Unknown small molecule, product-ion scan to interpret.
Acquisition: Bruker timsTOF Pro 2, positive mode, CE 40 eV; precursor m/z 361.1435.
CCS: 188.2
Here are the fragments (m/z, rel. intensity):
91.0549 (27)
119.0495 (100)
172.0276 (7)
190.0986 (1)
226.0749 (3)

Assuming [M+H]+, subtracting the adduct gives 361.1435 - 1.0073 = 360.1362 Da for the neutral.
My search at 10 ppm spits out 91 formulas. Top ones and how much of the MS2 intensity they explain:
C11H21ClN10S +0.7 ppm, 100%
C13H18F2N6O4 +1.3 ppm, 100%
C16H20N6O2S -1.7 ppm, 100%
C15H24N2O6S +2.0 ppm, 100%
C18H21ClN4O2 +2.6 ppm, 100%
Product-ion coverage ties C18H21ClN4O2 with C11H21ClN10S; formula assigned as C18H21ClN4O2 (+2.6 ppm, RDBE 10).
Diagnostic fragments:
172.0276 C6H7ClN3O+, loss of C12H15NO
119.0495 C8H7O+, loss of C10H15ClN4O
91.0549 C7H7+, loss of C11H15ClN4O2
Assigned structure Cc1ccc(C(=O)NC2CCN(c3cnn(C)c(=O)c3Cl)CC2)cc1; molecular formula C18H21ClN4O2.
